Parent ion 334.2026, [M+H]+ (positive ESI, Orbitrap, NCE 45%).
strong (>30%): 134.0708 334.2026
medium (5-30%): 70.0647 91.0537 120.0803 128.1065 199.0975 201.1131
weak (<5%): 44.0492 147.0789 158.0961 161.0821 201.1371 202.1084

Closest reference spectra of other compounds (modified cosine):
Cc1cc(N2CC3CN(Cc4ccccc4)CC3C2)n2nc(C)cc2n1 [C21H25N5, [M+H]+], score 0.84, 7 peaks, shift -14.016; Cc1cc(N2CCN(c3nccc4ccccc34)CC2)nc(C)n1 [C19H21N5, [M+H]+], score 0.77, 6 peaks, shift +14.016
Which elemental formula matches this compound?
C20H23N5
What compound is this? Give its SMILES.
Cc1cc2ncnc(N3CC4CN(Cc5ccccc5)CC4C3)c2[nH]1
Substance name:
2-benzyl-5-{6-methyl-5H-pyrrolo[3,2-d]pyrimidin-4-yl}-octahydropyrrolo[3,4-c]pyrrole
